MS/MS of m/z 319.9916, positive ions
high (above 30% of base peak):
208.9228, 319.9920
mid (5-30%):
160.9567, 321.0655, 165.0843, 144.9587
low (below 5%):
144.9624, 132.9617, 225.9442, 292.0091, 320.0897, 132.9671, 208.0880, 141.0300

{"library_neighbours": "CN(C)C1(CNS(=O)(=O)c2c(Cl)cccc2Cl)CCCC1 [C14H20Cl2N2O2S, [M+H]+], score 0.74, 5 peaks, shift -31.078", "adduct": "[M+H-H2O]+", "formula": "C12H13Cl2NO4S", "fragments": "208.9228 C6H3Cl2O2S+; 144.9587 C6H3Cl2+", "rdbe": "6", "smiles": "O=C(O)C1CCC(NS(=O)(=O)c2c(Cl)cccc2Cl)C1", "name": "rac-(1R,3S)-3-(2,6-dichlorobenzenesulfonamido)cyclopentane-1-carboxylic acid", "instrument": "Bruker timsTOF Pro 2", "collision_energy": "20 eV", "ccs": "163.0"}
